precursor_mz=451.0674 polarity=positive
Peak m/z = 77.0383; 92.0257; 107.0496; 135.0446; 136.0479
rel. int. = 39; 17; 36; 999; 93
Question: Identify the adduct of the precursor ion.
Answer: [M+H]+
Question: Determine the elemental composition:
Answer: C20H20BrFN2O4
Question: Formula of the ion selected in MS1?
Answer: C20H21BrFN2O4+
Question: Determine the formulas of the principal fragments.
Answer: 135.0446 C8H7O2+; 107.0496 C7H7O+; 77.0383 C6H5+
Question: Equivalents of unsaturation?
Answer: 11
Question: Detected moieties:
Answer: amide; methoxy; benzene ring; piperazine; aryl fluoride; aryl bromide
Question: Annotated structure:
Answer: C(Oc1ccc(Br)cc1F)C(=O)N1CCN(C(=O)c2ccc(OC)cc2)CC1
Question: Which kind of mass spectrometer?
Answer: Bruker timsTOF Pro 2
Question: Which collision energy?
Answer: 40 eV
Question: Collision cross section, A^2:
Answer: 198.3
